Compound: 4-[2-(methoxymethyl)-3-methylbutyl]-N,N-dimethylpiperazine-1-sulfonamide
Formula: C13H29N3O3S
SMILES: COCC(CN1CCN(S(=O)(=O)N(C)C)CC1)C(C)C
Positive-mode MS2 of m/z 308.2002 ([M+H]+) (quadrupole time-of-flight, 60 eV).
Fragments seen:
68.0504|3 C4H6N+
70.0656|45 C4H8N+
72.0814|9 C4H10N+
82.0522|3 C4H6N2+
82.0658|4 C5H8N+
83.0606|15 C4H7N2+
84.0683|16 C4H8N2+
84.0807|2 C5H10N+
85.0763|4 C4H9N2+
96.0686|2 C5H8N2+
97.0767|21 C5H9N2+
98.0843|11 C5H10N2+
99.0924|100 C5H11N2+
125.1081|4 C7H13N2+
126.1281|3 C8H16N+
163.0550|4
CCS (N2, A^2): 172.2
